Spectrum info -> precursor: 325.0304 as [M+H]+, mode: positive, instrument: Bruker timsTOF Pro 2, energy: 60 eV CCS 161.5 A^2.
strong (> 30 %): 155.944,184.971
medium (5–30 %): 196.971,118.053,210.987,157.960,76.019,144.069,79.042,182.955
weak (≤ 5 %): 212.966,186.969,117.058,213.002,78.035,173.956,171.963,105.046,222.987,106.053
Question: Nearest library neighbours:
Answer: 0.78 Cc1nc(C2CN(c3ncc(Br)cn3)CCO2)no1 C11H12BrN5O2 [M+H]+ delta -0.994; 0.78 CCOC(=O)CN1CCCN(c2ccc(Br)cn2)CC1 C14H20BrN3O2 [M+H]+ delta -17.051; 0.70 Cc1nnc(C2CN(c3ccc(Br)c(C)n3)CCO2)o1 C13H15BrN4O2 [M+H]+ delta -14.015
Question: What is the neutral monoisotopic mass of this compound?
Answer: 324.0222
Question: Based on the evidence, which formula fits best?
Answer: C12H13BrN4O2
Question: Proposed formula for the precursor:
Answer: C12H14BrN4O2+
Question: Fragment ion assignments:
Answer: 210.987 C8H8BrN2+, 196.971 C7H6BrN2+, 184.971 C6H6BrN2+, 157.960 C5H5BrN+, 155.944 C5H3BrN+, 144.069 C9H8N2+, 118.053 C7H6N2+, 76.019 C5H2N+
Question: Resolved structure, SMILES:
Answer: Cc1nc(C2CN(c3ccc(Br)cn3)CCO2)no1
Question: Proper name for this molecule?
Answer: 4-(5-bromopyridin-2-yl)-2-(5-methyl-1,2,4-oxadiazol-3-yl)morpholine
